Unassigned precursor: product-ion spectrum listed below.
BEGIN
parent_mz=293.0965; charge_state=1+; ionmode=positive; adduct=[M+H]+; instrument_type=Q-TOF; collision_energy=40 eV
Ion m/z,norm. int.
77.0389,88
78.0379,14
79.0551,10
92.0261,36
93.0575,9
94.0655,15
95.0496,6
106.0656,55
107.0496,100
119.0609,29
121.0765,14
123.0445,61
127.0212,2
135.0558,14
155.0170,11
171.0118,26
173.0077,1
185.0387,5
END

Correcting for [M+H]+, the parent compound comes out at 293.0965 - 1.0073 = 292.0892 Da.
Mass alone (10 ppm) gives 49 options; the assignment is C14H16N2O3S, error +3.6 ppm, RDBE 8.
Consistent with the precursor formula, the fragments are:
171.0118 C7H7O3S+, loss of C7H10N2
155.0170 C7H7O2S+, loss of C7H10N2O
121.0765 C7H9N2+, loss of C7H8O3S
119.0609 C7H7N2+, loss of C7H10O3S
107.0496 C7H7O+, loss of C7H10N2O2S
106.0656 C7H8N+, loss of C7H9NO3S
94.0655 C6H8N+, loss of C8H9NO3S
92.0261 C6H4O+, loss of C8H13N2O2S
77.0389 C6H5+, loss of C8H12N2O3S; phenyl
This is 4-methoxy-N-[2-(pyridin-2-yl)ethyl]benzene-1-sulfonamide (C14H16N2O3S): COc1ccc(S(=O)(=O)NCCc2ccccn2)cc1
